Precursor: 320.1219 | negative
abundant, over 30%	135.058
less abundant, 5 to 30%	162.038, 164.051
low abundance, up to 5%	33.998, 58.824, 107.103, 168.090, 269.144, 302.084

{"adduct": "[M-H]-", "formula": "C16H17F2N3O2", "smiles": "C(=O)(CCc1ccc(F)cc1F)NC1(c2ncc[nH]2)CCOC1", "instrument": "Bruker timsTOF Pro 2", "collision_energy": "40 eV", "ccs": "179.3"}
